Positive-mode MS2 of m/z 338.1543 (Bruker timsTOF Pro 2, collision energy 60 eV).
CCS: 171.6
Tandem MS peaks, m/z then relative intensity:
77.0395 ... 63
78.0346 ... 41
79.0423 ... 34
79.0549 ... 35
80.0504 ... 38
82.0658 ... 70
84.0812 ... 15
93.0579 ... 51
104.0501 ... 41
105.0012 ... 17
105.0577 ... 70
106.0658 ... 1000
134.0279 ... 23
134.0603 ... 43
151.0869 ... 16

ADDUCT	[M+H]+
FORMULA	C16H23N3O3S
SMILES	O=C(CCc1ccncc1)NC1CCN(S(=O)(=O)C2CC2)CC1
